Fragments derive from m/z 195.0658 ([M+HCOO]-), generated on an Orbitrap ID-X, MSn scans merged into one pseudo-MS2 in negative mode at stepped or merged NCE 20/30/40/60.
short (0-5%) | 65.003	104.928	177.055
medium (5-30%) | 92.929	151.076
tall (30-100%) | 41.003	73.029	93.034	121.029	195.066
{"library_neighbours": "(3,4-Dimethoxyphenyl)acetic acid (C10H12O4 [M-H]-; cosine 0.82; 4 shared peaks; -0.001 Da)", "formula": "C9H10O2", "np_class": "Shikimates and Phenylpropanoids > Phenylpropanoids (C6-C3)", "name": "4-Allylpyrocatechol", "smiles": "C=CCc1ccc(O)c(O)c1", "reported_from": "Piper betle, Dracaena draco, among others"}
